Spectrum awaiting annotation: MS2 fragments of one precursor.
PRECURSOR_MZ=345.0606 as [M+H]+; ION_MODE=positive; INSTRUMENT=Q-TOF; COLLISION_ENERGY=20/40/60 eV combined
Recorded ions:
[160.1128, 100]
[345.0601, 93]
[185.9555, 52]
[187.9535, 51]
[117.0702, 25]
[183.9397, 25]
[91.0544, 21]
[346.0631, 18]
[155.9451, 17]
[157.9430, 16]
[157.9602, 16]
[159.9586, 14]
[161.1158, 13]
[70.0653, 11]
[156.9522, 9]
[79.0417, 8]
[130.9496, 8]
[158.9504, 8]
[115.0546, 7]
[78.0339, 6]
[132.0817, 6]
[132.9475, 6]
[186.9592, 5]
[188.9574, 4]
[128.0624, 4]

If [M+H]+ is correct, the neutral compound is 345.0606 - 1.0073 = 344.0533 Da.
Elemental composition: C17H17BrN2O, +2.6 ppm, RDBE 10.
Fragment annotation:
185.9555 C6H5BrNO+, loss of C11H13N
183.9397 C6H3BrNO+, loss of C11H15N
160.1128 C11H14N+, loss of C6H4BrNO
157.9602 C5H5BrN+, loss of C12H13NO
155.9451 C5H3BrN+, loss of C12H15NO
117.0702 C9H9+, loss of C8H9BrN2O
91.0544 C7H7+, loss of C10H11BrN2O; benzyl/tropylium
Compound: O=C(c1cncc(Br)c1)N1CCCC1Cc1ccccc1; Formula: C17H17BrN2O
